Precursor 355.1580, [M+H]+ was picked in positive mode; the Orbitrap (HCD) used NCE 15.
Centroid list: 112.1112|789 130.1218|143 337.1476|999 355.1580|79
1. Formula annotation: C18H24ClFN2O2
2. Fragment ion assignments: 337.1476 C18H23ClFN2O+
3. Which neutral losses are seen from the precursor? H2O (water) to 337.1476
4. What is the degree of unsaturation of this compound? 7
5. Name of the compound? 3-[3-(3-chloro-4-fluorophenyl)cyclobutyl]-1-[(1-hydroxycyclopentyl)methyl]-1-methylurea
6. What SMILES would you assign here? CN(CC1(O)CCCC1)C(=O)NC1CC(c2ccc(F)c(Cl)c2)C1
